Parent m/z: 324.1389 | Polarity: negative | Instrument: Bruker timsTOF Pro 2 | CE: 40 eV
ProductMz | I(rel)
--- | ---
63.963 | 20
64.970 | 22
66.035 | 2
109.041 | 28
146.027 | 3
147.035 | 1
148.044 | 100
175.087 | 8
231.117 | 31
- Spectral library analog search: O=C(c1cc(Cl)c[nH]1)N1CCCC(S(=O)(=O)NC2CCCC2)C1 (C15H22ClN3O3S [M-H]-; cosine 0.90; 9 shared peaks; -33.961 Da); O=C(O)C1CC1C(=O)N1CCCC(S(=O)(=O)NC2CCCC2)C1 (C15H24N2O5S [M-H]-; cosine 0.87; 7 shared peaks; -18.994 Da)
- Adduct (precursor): [M-H]-
- Which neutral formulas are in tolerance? C15H23N3O3S (+0.5 ppm), C10H18F3N7O2 (-3.8 ppm), C15H26ClF2NS (+5.9 ppm), C12H25Cl2N5O (+7.9 ppm), C13H22F3N3OS (+8.0 ppm); 37 CHNOPSFCl formulas within 10 ppm
- What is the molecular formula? C15H23N3O3S
- Best-matching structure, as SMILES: O=C(c1ccc[nH]1)N1CCCC(S(=O)(=O)NC2CCCC2)C1
